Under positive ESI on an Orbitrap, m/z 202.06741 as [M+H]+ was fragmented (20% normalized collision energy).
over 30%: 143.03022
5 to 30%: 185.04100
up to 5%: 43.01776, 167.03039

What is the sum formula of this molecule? C9H9F2NO2
Annotate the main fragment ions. 185.04100 C9H7F2O2+, 43.01776 C2H3O+
Tentative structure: NC(CC(=O)O)c1ccc(F)cc1F
